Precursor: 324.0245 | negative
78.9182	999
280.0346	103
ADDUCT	[M-H]-
NEUTRAL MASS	325.0314
FORMULA	C14H16BrNO3
FRAGMENTS	280.0346 C13H15BrNO-; 78.9182 Br-
DIAGNOSTIC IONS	78.9182 = bromide
GROUPS	carboxylic acid; amide; benzene ring; piperidine; aryl bromide
SMILES	Cc1c(Br)cccc1C(=O)N1CCCC(C(=O)O)C1
NAME	1-(3-bromo-2-methylbenzoyl)piperidine-3-carboxylic acid
INSTRUMENT	Bruker timsTOF Pro 2
COLLISION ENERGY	40 eV
CCS	178.3
